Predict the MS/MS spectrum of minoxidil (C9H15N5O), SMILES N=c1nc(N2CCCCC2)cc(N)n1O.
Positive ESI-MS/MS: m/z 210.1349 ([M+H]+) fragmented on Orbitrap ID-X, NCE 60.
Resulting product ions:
x = np.array([43.0289,56.0492,67.0288,68.0366,69.0444,81.0444,83.0475,84.0804,105.0444,108.0554,110.0584,120.0554,122.0710,137.0819,138.0772,147.0663,150.0772,162.0772,164.0929,178.1086])
int = np.array([6,10,9,17,7,22,31,100,5,5,76,5,23,36,9,21,21,6,97,5])
